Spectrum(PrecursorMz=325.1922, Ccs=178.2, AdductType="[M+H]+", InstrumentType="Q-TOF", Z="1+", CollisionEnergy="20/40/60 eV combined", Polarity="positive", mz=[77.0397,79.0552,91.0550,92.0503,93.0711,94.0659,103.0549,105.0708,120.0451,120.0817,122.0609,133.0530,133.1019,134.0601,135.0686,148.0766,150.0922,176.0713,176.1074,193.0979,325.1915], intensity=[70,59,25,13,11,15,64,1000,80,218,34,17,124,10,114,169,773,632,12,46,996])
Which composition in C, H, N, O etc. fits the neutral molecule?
C20H24N2O2
Identify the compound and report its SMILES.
Cc1ccccc1CC(C)NC(=O)c1ccc2c(c1)N(C)CCO2
